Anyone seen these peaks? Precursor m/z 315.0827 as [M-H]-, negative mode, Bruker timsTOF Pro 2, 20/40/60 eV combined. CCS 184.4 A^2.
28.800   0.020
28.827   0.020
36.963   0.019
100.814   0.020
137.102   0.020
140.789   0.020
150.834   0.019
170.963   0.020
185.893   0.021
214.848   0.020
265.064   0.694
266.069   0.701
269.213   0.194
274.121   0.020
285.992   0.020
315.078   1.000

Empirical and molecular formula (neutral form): C13H17FN2O4S. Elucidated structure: CNS(=O)(=O)c1cccc(C(=O)N2CC(F)CC2CO)c1.
